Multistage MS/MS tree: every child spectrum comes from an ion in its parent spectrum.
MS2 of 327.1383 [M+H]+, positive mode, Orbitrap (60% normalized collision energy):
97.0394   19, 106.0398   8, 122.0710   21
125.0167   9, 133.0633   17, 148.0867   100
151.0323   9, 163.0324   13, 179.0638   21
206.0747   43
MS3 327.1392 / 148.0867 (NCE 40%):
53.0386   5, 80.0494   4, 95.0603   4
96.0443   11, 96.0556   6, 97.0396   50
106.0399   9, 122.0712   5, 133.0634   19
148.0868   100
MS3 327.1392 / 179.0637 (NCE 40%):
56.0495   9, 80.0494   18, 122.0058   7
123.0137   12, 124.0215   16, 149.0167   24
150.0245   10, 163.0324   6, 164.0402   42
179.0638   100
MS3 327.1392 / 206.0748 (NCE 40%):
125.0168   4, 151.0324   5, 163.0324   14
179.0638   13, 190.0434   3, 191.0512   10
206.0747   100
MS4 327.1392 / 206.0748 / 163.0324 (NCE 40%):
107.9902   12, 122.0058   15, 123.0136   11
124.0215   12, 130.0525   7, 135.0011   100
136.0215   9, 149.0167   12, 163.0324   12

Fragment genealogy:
C16H19N6S+, minus C8H9N3S gives C8H10N3+
C16H19N6S+, minus C6H7N3 gives C10H12N3S+, minus C2H5N gives C8H7N2S+
formula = C16H18N6S
smiles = C1CN(c2ncccn2)CCN1c1nc(CC)nc2sccc12
